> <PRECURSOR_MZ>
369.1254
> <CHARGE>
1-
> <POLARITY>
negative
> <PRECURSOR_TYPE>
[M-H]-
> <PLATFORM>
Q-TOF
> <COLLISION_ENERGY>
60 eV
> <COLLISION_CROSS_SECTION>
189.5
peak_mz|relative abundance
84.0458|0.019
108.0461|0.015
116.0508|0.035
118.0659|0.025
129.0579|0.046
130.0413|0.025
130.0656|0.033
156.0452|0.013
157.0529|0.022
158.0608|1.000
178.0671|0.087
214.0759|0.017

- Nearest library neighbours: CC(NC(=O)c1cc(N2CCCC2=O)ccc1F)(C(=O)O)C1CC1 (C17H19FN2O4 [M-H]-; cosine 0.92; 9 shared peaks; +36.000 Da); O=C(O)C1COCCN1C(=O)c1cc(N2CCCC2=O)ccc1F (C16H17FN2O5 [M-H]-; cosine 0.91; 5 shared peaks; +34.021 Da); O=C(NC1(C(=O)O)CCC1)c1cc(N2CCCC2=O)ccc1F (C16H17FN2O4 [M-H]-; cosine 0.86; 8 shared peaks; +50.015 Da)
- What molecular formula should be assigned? C20H19FN2O4
- 2D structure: O=C(NC(Cc1ccccc1)C(=O)O)c1cc(N2CCCC2=O)ccc1F
